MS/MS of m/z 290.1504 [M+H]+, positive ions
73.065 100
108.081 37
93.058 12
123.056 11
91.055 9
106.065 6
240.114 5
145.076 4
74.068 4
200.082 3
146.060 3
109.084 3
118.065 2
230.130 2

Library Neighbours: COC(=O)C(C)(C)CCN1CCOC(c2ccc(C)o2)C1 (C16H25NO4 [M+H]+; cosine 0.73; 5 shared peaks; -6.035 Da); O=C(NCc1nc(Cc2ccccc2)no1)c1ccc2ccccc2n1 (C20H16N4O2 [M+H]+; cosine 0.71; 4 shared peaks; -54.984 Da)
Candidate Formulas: C8H19N9OS (-0.7 ppm), C10H22F3N3OS (-1.5 ppm), C15H19N3O3 (+1.7 ppm), C9H20N7O2P (+5.2 ppm); 19 CHNOPSFCl formulas within 10 ppm
Formula: C15H19N3O3
Rdbe: 8
Smiles: COC(C)(C)c1nc(CC(=O)Nc2ccc(C)cc2)no1
Name: 2-[5-(2-methoxypropan-2-yl)-1,2,4-oxadiazol-3-yl]-N-(4-methylphenyl)acetamide
Instrument: Bruker timsTOF Pro 2
Collision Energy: 40 eV
Ccs: 173.6
